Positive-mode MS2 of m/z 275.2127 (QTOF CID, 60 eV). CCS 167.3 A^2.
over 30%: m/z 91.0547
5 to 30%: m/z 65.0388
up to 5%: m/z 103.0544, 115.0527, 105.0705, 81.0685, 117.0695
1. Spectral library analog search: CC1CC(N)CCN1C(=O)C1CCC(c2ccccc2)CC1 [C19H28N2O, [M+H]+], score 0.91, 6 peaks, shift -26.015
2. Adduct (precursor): [M+H]+
3. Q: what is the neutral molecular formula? C17H26N2O
4. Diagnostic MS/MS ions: 91.0547 = benzyl/tropylium
5. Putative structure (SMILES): CN(C)CC(=O)NC1CCCCC1Cc1ccccc1
